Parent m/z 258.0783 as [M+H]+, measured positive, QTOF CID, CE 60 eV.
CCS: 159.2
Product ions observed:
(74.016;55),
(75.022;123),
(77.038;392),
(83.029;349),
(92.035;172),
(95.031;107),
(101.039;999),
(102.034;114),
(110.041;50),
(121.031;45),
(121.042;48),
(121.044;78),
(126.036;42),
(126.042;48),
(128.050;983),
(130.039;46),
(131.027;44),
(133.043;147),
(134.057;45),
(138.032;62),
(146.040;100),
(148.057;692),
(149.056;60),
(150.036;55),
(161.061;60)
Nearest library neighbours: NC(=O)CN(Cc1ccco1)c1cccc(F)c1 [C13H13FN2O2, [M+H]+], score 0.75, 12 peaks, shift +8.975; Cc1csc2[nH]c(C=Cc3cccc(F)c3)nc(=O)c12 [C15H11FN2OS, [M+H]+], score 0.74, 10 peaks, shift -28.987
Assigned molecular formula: C12H8FN5O
Key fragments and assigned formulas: 121.031 C7H4FN+, 110.041 C6H5FN+, 102.034 C7H4N+, 77.038 C6H5+, 75.022 C6H3+
Functional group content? amide, benzene ring, pyridine, aryl fluoride
Best-matching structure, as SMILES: O=C(Nc1ccccc1F)c1ccc2nnnn2c1
